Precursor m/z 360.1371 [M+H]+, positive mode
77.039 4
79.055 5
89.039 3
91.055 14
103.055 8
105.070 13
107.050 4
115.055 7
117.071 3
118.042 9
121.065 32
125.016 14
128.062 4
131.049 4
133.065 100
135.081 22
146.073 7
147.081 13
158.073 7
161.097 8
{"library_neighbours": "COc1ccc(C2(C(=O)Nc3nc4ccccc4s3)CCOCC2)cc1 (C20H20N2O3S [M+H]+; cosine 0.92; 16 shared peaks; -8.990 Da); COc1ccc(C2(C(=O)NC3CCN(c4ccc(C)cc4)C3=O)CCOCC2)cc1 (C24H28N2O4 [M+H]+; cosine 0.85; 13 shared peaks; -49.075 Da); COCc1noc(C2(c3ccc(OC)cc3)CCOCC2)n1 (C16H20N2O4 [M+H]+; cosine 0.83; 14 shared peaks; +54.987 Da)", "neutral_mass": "359.1288", "formula": "C20H22ClNO3", "precursor_ion": "C20H23ClNO3+", "diagnostic_ions": "125.016 = chlorobenzyl, 91.055 = benzyl/tropylium, 77.039 = phenyl", "rdbe": "10", "smiles": "COc1ccc(C2(C(=O)NCc3ccccc3Cl)CCOCC2)cc1", "instrument": "Bruker timsTOF Pro 2", "collision_energy": "60 eV"}
